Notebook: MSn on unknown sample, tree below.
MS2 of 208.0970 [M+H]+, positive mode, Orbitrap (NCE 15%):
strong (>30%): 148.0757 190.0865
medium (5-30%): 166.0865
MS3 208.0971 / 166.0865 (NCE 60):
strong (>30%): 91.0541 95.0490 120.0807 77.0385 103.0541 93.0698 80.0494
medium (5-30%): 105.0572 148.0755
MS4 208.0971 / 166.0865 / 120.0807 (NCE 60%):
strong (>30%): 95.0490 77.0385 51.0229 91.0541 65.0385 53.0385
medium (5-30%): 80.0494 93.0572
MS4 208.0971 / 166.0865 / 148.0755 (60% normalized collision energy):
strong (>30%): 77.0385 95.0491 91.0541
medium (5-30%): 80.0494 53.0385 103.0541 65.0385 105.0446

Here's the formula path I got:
C11H14NO3+, minus C2H2O gives C9H12NO2+, minus CH2O2 gives C8H10N+
C11H14NO3+, minus C2H2O gives C9H12NO2+, minus H2O gives C9H10NO+
{"formula": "C11H13NO3", "smiles": "CC(=O)Nc1c(C)cc(C)cc1C(=O)O"}
